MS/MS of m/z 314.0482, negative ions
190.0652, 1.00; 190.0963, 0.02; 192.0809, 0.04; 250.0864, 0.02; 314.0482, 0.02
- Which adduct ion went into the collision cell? [M-H]-
- Which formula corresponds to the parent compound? C16H13NO4S
- Elemental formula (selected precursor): C16H12NO4S-
- In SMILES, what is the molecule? c1(C2=C(C(=O)OC)NS(=O)(=O)c3ccccc32)ccccc1
- MS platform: Orbitrap ID-X
- Energy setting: 60% (normalized)
